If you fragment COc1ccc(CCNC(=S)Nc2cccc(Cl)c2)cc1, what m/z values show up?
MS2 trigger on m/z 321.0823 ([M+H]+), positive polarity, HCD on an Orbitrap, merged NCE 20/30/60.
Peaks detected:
> 30 %: 135.0799 [C9H11O+], 105.0694 [C8H9+] | 5–30 %: 321.0822 [C16H18ClN2OS+], 128.0256 [C6H7ClN+], 79.0538 [C6H7+], 103.0538 [C8H7+], 120.0565 | ≤ 5 %: 152.1064 [C9H14NO+], 93.0569 [C6H7N+], 95.0487 [C6H7O+], 169.9822 [C7H5ClNS+]
